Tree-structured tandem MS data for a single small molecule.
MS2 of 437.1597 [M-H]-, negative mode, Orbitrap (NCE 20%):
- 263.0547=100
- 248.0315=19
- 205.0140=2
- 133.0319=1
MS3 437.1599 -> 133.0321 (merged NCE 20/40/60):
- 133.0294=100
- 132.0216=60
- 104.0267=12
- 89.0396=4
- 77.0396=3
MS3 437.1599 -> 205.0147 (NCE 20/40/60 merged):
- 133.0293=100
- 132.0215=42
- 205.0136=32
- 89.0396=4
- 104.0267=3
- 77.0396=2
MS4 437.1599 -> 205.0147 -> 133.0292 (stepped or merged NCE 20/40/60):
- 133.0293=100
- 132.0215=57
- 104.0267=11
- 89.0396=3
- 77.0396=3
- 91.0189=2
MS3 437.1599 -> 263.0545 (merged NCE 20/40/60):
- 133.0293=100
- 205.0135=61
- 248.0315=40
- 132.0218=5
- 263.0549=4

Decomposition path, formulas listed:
C25H25O7- -(C12H14O)-> C13H11O6-
FORMULA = C25H26O7
SMILES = CC(C)=CCc1cc(CC2(C(=O)OC)OC(=O)C(OC)=C2c2ccc(O)cc2)ccc1O
NAME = 2-O-methylbutyrolactone I
